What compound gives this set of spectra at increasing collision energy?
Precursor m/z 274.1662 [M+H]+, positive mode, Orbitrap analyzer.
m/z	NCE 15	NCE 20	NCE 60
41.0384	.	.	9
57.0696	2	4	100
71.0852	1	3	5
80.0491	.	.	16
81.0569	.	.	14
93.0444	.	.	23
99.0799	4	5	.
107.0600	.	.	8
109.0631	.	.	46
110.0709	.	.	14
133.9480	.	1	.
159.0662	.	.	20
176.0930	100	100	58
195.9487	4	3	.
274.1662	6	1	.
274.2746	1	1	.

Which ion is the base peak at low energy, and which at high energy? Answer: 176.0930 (C8H10N5+) and 57.0696 (C4H9+), respectively.
1. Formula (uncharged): C14H19N5O
2. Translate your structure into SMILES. Cc1ccc(-n2nccc2NC(=O)CC(C)(C)C)nn1
